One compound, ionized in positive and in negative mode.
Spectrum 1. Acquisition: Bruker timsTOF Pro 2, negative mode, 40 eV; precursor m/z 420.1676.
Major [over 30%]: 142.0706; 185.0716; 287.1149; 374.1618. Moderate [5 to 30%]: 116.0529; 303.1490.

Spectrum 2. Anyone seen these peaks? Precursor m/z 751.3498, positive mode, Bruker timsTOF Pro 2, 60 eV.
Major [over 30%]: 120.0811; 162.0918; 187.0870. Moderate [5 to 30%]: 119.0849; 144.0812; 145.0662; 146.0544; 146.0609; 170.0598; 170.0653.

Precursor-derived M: 375.1694 from 420.1676 as [M+HCOO]-, 375.1713 from 751.3498 as [2M+H]+.
FORMULA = C21H21N5O2
FRAGMENTS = from the [M+HCOO]- precursor, 374.1618 C21H20N5O2-, 185.0716 C11H9N2O-
SMILES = CC(NC(=O)c1ccc2c(c1)CCC2)c1ccc(-n2cc(C(N)=O)nn2)cc1
